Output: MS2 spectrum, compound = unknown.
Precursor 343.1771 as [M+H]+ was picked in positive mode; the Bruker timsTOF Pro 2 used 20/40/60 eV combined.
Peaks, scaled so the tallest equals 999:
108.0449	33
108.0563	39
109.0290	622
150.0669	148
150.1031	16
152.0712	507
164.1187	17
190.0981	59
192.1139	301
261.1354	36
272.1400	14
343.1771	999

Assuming [M+H]+, subtracting the adduct gives 343.1771 - 1.0073 = 342.1698 Da for the neutral.
48 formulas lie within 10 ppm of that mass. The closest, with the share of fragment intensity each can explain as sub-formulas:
C11H22N10OS -0.2 ppm, 100%
C15H23FN4O4 -1.5 ppm, 100%
C18H22N4O3 +1.8 ppm, 100%
Fragment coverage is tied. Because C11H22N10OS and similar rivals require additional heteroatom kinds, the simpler C18H22N4O3 is chosen (+1.8 ppm; RDBE 10).
Can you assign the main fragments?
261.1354 C13H17N4O2+, loss of C5H6O
192.1139 C10H14N3O+, loss of C8H9NO2
190.0981 C10H12N3O+, loss of C8H11NO2
152.0712 C8H10NO2+, loss of C10H13N3O
150.0669 C7H8N3O+, loss of C11H15NO2
109.0290 C6H5O2+, loss of C12H18N4O
108.0563 C5H6N3+, loss of C13H17NO3
Structural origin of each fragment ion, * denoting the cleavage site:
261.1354 *C(=O)N1CCOC(c2ccnc(N3CCCC3)n2)C1
109.0290 *C(=O)c1occc1C
Identification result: 4-(3-methylfuran-2-carbonyl)-2-[2-(pyrrolidin-1-yl)pyrimidin-4-yl]morpholine (C18H22N4O3) with SMILES Cc1ccoc1C(=O)N1CCOC(c2ccnc(N3CCCC3)n2)C1.
